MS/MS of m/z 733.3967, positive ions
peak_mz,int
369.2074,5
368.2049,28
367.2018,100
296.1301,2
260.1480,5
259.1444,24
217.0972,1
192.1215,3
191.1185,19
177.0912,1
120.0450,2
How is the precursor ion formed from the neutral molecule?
[2M+H]+
Which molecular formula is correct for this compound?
C22H26N2O3
Give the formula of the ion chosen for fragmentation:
C44H53N4O6+
Annotated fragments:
367.2018 C22H27N2O3+; 259.1444 C15H19N2O2+; 191.1185 C11H15N2O+
Compound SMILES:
C(=O)(CCCOc1ccc(C)cc1)Nc1ccc(C(=O)N2CCCC2)cc1
Name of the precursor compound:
4-(4-methylphenoxy)-N-[4-(pyrrolidine-1-carbonyl)phenyl]butanamide
Instrument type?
Bruker timsTOF Pro 2
Which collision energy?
20/40/60 eV combined
Collision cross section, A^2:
268.5
